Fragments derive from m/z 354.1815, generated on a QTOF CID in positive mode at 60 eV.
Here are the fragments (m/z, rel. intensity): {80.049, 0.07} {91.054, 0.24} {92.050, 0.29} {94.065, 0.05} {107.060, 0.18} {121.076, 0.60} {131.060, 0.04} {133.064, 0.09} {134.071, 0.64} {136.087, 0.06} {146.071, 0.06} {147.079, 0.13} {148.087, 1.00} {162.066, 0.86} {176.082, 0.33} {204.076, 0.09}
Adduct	[M+H]+
Neutral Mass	353.1739
Formula	C20H23N3O3
Smiles	Cc1ccnc2c1NC(=O)CN2C(=O)COc1ccccc1C(C)(C)C
